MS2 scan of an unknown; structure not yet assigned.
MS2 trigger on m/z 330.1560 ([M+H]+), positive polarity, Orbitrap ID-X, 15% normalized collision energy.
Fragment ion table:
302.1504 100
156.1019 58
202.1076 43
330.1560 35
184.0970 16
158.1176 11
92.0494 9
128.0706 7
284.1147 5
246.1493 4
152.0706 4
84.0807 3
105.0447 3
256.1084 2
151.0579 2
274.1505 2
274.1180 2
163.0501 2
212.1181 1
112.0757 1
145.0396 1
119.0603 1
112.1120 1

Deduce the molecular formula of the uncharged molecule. C16H19N5O3. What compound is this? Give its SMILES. CCOC(=O)C1CCCN(C(=O)c2nnn(-c3ccccc3)n2)C1.
